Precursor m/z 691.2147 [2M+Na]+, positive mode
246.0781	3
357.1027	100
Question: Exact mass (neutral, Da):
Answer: 334.1129
Question: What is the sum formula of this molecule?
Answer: C17H16F2N2O3
Question: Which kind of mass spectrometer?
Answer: Bruker timsTOF Pro 2
Question: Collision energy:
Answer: 20/40/60 eV combined
Question: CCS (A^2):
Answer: 243.5
